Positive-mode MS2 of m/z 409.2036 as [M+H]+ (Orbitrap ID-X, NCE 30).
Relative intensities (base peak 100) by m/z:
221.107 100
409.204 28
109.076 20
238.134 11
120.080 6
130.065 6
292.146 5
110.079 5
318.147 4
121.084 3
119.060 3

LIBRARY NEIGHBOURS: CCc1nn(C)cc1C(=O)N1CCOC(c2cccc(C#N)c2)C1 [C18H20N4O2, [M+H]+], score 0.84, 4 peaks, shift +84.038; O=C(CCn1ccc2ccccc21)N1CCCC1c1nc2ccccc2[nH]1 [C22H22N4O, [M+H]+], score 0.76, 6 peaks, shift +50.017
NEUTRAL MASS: 408.1950
FORMULA: C26H24N4O
GROUPS: amide; benzene ring; indole; imidazole
SMILES: c1ccc2c(c1)ccn2CCC(=O)NC(Cc1ccccc1)c1nc2ccccc2[nH]1
